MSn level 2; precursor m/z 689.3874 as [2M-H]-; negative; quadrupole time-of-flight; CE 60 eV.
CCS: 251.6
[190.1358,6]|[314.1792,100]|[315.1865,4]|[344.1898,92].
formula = C18H24FN5O
groups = alcohol; pyridine; pyrrolidine; aryl fluoride
smiles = Fc1cnc(N2CC(c3nc(C(C)C)n[nH]3)C(C3CC3)C2)cc1CO
